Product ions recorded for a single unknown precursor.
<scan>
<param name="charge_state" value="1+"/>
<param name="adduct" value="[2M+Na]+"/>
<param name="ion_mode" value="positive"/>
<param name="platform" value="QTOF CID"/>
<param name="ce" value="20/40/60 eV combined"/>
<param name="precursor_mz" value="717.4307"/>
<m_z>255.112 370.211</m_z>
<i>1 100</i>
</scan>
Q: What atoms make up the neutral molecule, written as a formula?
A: C19H29N3O3
Q: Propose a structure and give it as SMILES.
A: COc1ccccc1N1CCC(NC(=O)N2CCCC(CO)C2)CC1
